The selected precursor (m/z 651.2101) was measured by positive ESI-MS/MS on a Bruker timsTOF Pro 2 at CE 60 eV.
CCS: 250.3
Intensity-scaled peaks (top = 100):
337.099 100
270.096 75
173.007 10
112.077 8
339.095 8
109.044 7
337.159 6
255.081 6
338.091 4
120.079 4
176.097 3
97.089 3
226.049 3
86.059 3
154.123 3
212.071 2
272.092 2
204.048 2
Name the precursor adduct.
[2M+Na]+
Neutral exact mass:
314.1100
MolecularFormula:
C14H19FN2O3S
Molecular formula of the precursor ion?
C28H38F2N4NaO6S2+
Which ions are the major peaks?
270.096 C13H17FNO2S+, 112.077 C6H10NO+, 109.044 C7H6F+
Fingerprint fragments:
109.044 = fluorobenzyl
Annotated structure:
Cc1cc(F)cc(S(=O)(=O)N(C)C2(C(N)=O)CCCC2)c1
